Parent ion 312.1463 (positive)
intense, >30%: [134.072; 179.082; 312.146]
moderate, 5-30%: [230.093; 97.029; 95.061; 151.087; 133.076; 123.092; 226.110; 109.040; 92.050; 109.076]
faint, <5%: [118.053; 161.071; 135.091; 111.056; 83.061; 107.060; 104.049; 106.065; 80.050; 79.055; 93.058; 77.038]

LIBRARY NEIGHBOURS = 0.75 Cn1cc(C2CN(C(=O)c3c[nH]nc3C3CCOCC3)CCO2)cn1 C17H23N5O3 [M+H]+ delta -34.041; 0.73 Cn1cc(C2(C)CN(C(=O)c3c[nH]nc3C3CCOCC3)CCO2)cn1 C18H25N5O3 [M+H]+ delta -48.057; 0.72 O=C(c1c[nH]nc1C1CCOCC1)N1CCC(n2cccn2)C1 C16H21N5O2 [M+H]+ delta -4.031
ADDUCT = [M+H]+
CANDIDATE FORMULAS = C10H23Cl2N7 (-0.6 ppm), C8H19ClFN9O (+1.6 ppm), C16H17N5O2 (+2.6 ppm); 28 CHNOPSFCl formulas within 10 ppm
FORMULA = C16H17N5O2
FRAGMENTS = 230.093 C12H12N3O2+, 179.082 C9H11N2O2+, 134.072 C7H8N3+
SMILES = Cn1cc(C2OCCC2C(=O)Nc2n[nH]c3ccccc23)cn1
INSTRUMENT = Bruker timsTOF Pro 2
COLLISION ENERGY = stepped 20/40/60 eV
CCS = 179.1
